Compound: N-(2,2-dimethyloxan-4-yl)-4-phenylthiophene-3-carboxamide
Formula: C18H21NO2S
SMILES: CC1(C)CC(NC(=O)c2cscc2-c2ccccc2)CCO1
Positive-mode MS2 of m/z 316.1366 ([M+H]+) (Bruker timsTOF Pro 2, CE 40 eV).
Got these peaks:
266.120 3
266.115 3
187.022 39 C11H7OS+
161.006 100 C9H5OS+
135.028 9
116.062 6
95.085 4 C7H11+
81.068 4 C6H9+
79.055 8 C6H7+
Collision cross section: 168.0
